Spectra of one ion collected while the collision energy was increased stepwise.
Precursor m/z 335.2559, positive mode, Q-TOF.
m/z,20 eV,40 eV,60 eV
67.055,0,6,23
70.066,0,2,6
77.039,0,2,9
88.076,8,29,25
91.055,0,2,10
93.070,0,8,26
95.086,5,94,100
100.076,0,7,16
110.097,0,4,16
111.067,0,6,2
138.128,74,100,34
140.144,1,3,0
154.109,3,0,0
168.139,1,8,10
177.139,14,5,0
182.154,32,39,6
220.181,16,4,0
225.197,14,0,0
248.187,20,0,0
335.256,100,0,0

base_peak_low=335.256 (C17H31N6O+); base_peak_high=95.086 (C7H11+)
ADDUCT: [M+H]+
FRAGMENTS: 248.187 C13H22N5+; 225.197 C13H25N2O+; 182.154 C11H20NO+; 177.139 C11H17N2+; 138.128 C9H16N+; 110.097 C7H12N+; 100.076 C5H10NO+; 95.086 C7H11+
FORMULA: C17H30N6O
SMILES: CC(NCC1(N2CCOCC2)CCCCC1)c1nnnn1C1CC1
